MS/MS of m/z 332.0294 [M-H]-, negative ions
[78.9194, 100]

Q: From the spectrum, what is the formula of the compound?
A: C16H16BrNO2
Q: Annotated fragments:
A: 78.9194 Br-
Q: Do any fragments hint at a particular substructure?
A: 78.9194 = bromide
Q: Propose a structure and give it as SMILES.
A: Cc1cccc(C(=O)NC(CO)c2ccccc2)c1Br
Q: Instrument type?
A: Bruker timsTOF Pro 2
Q: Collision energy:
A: 40 eV
Q: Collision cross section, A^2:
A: 170.8
